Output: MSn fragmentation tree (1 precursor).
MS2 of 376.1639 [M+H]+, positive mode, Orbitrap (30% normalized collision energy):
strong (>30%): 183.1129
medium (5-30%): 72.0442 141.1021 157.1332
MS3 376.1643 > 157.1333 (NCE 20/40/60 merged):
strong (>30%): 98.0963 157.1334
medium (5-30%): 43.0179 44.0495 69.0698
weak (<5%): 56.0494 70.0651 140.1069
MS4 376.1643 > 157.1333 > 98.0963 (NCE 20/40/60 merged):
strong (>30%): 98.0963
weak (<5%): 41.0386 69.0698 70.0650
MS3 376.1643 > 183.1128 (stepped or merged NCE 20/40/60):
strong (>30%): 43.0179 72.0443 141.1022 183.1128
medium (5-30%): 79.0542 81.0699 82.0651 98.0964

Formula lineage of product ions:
C17H22F4N3O2+ -(C9H5F4NO)-> C8H17N2O+ -(C2H5NO)-> C6H12N+
C17H22F4N3O2+ -(C8H7F4N)-> C9H15N2O2+
1. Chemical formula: C17H21F4N3O2
2. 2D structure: CC(=O)NCC1CCN(C(=O)NCc2ccc(F)cc2C(F)(F)F)CC1
